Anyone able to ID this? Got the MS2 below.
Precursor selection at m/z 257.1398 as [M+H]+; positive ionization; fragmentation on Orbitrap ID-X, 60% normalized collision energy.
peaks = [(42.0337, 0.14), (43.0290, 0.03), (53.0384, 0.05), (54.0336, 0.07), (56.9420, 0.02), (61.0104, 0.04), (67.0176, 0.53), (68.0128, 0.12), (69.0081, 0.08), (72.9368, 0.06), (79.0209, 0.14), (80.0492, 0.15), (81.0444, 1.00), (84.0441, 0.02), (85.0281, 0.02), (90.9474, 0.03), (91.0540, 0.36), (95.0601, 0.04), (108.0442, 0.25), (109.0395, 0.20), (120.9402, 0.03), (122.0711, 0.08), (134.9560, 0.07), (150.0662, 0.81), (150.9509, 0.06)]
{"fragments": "150.0662 C7H8N3O+, 122.0711 C6H8N3+, 91.0540 C7H7+, 42.0337 C2H4N+", "diagnostic_ions": "91.0540 = benzyl/tropylium", "formula": "C14H16N4O", "rdbe": "9", "groups": "amide; aniline nitrogen; benzene ring; pyrimidine", "smiles": "Cc1nc(N)nc(C)c1C(=O)NCc1ccccc1"}
